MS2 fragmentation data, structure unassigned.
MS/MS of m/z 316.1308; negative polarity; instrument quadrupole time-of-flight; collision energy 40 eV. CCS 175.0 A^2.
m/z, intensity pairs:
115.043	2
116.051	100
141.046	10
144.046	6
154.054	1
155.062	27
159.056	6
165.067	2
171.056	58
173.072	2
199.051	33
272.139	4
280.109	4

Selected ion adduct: [M-H]-
MolecularFormula: C16H19N3O4
Identify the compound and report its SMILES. [nH]1c(C(=O)NCC(=O)N(CC(=O)O)C(C)C)cc2ccccc12
What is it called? 2-{2-[(1H-indol-2-yl)formamido]-N-(propan-2-yl)acetamido}acetic acid
